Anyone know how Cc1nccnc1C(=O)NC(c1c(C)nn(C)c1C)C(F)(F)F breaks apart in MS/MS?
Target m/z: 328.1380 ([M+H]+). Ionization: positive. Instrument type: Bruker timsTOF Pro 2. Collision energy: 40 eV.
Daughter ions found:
93.045(3)
111.092(2) (C6H11N2+)
141.083(11)
171.074(2)
191.080(100) (C8H10F3N2+)
234.085(8) (C9H11F3N3O+)
CCS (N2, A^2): 173.8
